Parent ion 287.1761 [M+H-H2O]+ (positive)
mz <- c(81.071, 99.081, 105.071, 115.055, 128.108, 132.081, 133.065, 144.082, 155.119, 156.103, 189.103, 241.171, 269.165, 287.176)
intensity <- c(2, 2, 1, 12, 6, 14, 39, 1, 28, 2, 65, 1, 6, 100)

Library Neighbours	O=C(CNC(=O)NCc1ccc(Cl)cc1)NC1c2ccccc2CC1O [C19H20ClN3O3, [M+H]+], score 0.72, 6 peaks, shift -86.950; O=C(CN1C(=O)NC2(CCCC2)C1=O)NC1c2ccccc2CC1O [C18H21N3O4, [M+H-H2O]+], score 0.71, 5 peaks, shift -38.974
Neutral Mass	304.1787
Candidate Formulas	C17H24N2O3 (+2.3 ppm), C15H29O4P (-3.1 ppm), C14H28N2O3S (-8.8 ppm); 15 CHNOPSFCl formulas within 10 ppm
Formula	C17H24N2O3
Fragments	269.165 C17H21N2O+, 189.103 C11H13N2O+, 155.119 C8H15N2O+, 133.065 C9H9O+, 132.081 C9H10N+, 128.108 C7H14NO+, 115.055 C9H7+
Neutral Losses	H2O (water) to 269.165
Smiles	N(C(=O)CNC(=O)CCC(C)C)C1c2ccccc2CC1O
Instrument	Bruker timsTOF Pro 2
Collision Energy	20 eV
Ccs	171.1
